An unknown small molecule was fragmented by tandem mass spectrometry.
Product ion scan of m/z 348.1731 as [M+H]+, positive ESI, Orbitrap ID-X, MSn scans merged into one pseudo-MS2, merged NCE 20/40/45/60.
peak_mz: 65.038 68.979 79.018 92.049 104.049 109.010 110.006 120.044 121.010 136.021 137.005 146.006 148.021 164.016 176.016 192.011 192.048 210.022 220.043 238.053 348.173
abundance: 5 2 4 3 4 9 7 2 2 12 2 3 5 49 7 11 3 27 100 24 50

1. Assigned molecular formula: C18H25N3O2S
2. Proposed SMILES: n1(CC)ccc2sc(C)c(C(=O)N3CCN(C(C)C)CC3)c2c1=O
3. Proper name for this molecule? 5-ETHYL-2-METHYL-3-[4-(PROPAN-2-YL)PIPERAZINE-1-CARBONYL]-4H,5H-THIENO[3,2-C]PYRIDIN-4-ONE
